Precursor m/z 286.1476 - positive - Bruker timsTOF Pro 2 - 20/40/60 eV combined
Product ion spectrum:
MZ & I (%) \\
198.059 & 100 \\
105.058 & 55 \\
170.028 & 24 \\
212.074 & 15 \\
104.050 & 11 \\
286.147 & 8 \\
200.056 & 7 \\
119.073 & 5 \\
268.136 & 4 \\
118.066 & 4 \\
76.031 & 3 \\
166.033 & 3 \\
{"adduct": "[M+H]+", "neutral_mass": "285.1399", "precursor_ion": "C14H24NO3S+", "fragments": "212.074 C10H14NO2S+, 198.059 C9H12NO2S+, 170.028 C7H8NO2S+, 105.058 C7H7N+, 104.050 C7H6N+", "formula": "C14H23NO3S", "rdbe": "4", "groups": "sulfone, alcohol, aniline nitrogen, benzene ring", "smiles": "CCS(=O)(=O)c1ccc(NCC(O)C(C)(C)C)cc1"}
